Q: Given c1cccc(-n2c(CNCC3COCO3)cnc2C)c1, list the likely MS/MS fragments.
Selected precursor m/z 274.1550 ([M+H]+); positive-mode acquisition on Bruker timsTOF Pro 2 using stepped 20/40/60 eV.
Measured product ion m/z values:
peaks <- data.frame(mz = c(274.1555, 159.0924, 91.0547, 118.0657, 117.0578, 171.0922, 130.0656, 77.0386),
  intensity = c(100, 83, 33, 31, 17, 15, 5, 2),
  ann = c("C15H20N3O2+", "C10H11N2+", NA, NA, NA, "C11H11N2+", NA, "C6H5+"))
